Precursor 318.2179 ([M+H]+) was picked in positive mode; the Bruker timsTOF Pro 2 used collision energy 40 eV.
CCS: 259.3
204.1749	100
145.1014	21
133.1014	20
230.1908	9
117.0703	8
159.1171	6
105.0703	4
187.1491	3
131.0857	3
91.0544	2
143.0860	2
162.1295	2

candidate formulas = C18H27N3O2 (+0.9 ppm), C16H32NO3P (-4.3 ppm), C11H24FN9O (+5.8 ppm); 12 CHNOPSFCl formulas within 10 ppm
formula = C18H27N3O2
fragments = 204.1749 C14H22N+, 145.1014 C11H13+, 133.1014 C10H13+
smiles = CC(NC(N)=O)C(=O)N1CCC(Cc2ccc(C(C)C)cc2)C1
name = [(2S)-1-oxo-1-(3-{[4-(propan-2-yl)phenyl]methyl}pyrrolidin-1-yl)propan-2-yl]urea
